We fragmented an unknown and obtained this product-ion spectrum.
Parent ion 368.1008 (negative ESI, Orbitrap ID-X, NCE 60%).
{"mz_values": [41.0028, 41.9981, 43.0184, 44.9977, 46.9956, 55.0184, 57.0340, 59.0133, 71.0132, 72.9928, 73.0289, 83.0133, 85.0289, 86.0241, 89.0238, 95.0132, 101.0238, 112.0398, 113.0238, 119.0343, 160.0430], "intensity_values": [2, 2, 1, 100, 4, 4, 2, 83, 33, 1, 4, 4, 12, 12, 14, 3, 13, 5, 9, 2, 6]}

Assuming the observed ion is [M+HCOO]-, M is 368.1008 - 44.9982 = 323.1026 Da.
28 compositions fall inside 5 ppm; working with C12H21NO7S (-3.9 ppm; RDBE 3).
Sub-formulas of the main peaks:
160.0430 C6H10NO2S-, loss of C7H12O7
113.0238 C5H5O3-, loss of C8H17NO6S; hexuronic-acid or hexose ring fragment
101.0238 C4H5O3-, loss of C9H17NO6S
89.0238 C3H5O3-, loss of C10H17NO6S
86.0241 C3H4NO2-, loss of C10H18O7S
85.0289 C4H5O2-, loss of C9H17NO7S
71.0132 C3H3O2-, loss of C10H19NO7S
59.0133 C2H3O2-, loss of C11H19NO7S; acetate or sugar cross-ring ion
44.9977 CHO2-, loss of C12H21NO7S
Fragment-to-structure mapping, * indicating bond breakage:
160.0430 *OCCNC(=O)C=CSC
101.0238 *C(O)C(O)C(*)CO
86.0241 *OCCNC(*)=O
71.0132 *C(O)C(*)CO
Which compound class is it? Lipids and lipid-like molecules / Fatty Acyls
Family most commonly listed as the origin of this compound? Fabaceae
This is Entadamide-a-beta-d-glucopyranoside (C12H21NO7S): CSC=CC(=O)NCCOC1OC(CO)C(O)C(O)C1O
